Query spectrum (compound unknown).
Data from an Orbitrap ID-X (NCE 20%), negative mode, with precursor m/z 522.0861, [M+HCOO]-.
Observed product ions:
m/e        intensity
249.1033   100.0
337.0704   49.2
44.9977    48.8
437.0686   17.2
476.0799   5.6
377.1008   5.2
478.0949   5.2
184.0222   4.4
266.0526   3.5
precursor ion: C22H16F4N5O4S-
formula: C21H15F4N5O2S
rdbe: 15
smiles: CNC(=O)c1ccc(N2C(=S)N(c3cnc(C#N)c(C(F)(F)F)c3)C(=O)C23CCC3)cc1F
name: apalutamide
